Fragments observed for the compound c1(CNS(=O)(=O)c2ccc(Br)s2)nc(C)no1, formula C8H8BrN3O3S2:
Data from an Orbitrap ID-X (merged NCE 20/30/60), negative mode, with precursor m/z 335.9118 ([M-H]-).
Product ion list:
41.998;1.000 / 61.988;0.289 / 64.970;0.039 <HO2S-> / 78.918;0.044 <Br-> / 80.980;0.097 <C4HS-> / 160.906;0.087 <C4H2BrS-> / 224.868;0.068 <C4H2BrO2S2-> / 255.985;0.051 <C8H6N3O3S2-> / 335.912;0.729 <C8H7BrN3O3S2->
